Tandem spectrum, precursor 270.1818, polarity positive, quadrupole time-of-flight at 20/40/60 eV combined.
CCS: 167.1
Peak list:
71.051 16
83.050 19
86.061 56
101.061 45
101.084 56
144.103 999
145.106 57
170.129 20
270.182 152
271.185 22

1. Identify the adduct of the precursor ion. [M+H]+
2. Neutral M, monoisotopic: 269.1739
3. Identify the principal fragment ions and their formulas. 144.103 C7H14NO2+, 101.084 C5H11NO+, 86.061 C4H8NO+
4. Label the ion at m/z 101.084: C5H11NO+
5. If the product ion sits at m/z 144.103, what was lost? C6H10N2O
6. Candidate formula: C13H23N3O3
7. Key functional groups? alcohol; tertiary amine
8. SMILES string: CN(Cc1noc(C(C)(C)C)n1)C1(CO)CCOC1
